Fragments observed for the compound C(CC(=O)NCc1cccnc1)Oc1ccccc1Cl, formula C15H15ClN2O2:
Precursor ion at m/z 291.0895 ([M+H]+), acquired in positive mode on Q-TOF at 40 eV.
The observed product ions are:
[107.0612,100] <C6H7N2+>
[93.0579,56] <C6H7N+>
[92.0501,38] <C6H6N+>
[109.0767,19] <C6H9N2+>
[135.0564,14]
[163.0874,8] <C9H11N2O+>
[141.0109,7] <C7H6ClO+>
[80.0498,7] <C5H6N+>
[106.0657,6]
[113.0163,3] <C6H6Cl+>
[145.0761,2] <C9H9N2+>
Ion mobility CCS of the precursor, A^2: 162.2
